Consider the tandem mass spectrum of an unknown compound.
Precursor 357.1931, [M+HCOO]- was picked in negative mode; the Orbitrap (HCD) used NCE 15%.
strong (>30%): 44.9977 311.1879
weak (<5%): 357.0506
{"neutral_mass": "312.1950", "fragments": "311.1879 C18H23N4O-", "formula": "C18H24N4O", "groups": "amide; benzene ring", "smiles": "CCc1ccc(CCNC(=O)C2CCCc3nnn(C)c32)cc1"}
